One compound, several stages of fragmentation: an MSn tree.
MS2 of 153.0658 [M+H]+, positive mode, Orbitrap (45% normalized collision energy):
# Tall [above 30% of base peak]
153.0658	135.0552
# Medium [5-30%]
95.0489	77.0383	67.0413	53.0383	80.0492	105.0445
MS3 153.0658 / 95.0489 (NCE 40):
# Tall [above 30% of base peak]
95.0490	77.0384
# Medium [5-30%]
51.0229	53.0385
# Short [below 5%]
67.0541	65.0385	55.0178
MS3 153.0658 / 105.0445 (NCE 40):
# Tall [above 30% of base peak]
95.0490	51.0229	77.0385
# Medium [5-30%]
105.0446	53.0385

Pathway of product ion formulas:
C7H9N2O2+, minus CH2N2O gives C6H7O+
C7H9N2O2+, minus CH4O2 gives C6H5N2+
State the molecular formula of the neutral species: C7H8N2O2. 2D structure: O=C(O)c1n[nH]c2c1CCC2.
